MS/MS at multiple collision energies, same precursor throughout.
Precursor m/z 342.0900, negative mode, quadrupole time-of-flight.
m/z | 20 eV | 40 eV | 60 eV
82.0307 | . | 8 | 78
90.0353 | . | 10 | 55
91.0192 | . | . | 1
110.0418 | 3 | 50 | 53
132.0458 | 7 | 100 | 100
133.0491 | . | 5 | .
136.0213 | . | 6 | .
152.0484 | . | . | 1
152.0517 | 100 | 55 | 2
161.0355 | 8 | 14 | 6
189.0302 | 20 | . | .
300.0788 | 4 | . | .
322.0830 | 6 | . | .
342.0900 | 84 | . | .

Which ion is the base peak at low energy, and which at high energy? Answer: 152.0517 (C8H7FNO-) and 132.0458 (C8H6NO-), respectively.
ADDUCT: [M-H]-
FORMULA: C17H14FN3O4
SMILES: CC(=O)Nc1ccc(F)c(C(=O)Nc2ccc3c(c2)oc(=O)n3C)c1
NAME: 5-acetamido-2-fluoro-N-(3-methyl-2-oxo-2,3-dihydro-1,3-benzoxazol-6-yl)benzamide
